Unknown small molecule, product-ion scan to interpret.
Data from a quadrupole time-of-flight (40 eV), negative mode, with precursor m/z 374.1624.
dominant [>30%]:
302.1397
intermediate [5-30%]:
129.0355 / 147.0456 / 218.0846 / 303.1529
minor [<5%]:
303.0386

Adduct [M-H]- -> M = 374.1624 + 1.0073 = 375.1697 Da
Within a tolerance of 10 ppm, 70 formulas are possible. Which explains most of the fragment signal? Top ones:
C21H21N5O2 +0.4 ppm, 99%
C16H24F3N5S -2.1 ppm, 99%
C20H25NO6 +4.0 ppm, 99%
No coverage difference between C20H25NO6 and C21H21N5O2 was observed; formula = C20H25NO6 (+4.0 ppm, RDBE 9).
Assigned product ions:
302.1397 C17H20NO4-, loss of C3H4O2
218.0846 C12H12NO3-, loss of C8H12O3
147.0456 C9H7O2-, loss of C11H17NO4
129.0355 C9H5O-, loss of C11H19NO5
Likely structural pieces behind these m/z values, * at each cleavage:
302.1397 *N(C(=O)C1CC1c1ccc2c(c1)OCCO2)C1CCOCC1
218.0846 *N(*)C(=O)C1CC1c1ccc2c(c1)OCCO2
147.0456 *C(*)c1ccc2c(c1)OCCO2
These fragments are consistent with 3-{1-[2-(2,3-dihydro-1,4-benzodioxin-6-yl)cyclopropyl]-N-(oxan-4-yl)formamido}propanoic acid, C20H25NO6 (O=C(O)CCN(C(=O)C1CC1c1ccc2c(c1)OCCO2)C1CCOCC1).
